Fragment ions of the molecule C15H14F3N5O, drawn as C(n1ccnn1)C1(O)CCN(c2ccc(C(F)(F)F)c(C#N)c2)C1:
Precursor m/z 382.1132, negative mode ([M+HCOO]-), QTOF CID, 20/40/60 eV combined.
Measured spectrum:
68.025 [199] "C2H2N3-", 159.036 [76] "C9H4FN2-", 170.022 [444] "C8H3F3N-", 225.028 [128] "C10H4F3N2O-", 253.059 [917] "C12H8F3N2O-", 308.075 [123], 336.108 [999] "C15H13F3N5O-", 382.112 [390]
Collision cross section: 180.9
